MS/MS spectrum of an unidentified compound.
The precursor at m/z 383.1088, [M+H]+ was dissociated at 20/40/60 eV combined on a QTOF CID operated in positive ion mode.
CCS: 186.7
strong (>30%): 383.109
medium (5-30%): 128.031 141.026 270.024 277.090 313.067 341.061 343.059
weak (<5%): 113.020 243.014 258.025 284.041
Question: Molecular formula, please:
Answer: C17H17ClF2N4O2
Question: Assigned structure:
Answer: C1CN(C(C)C)C(=O)CN1c1cnn(-c2ccc(F)cc2F)c(=O)c1Cl
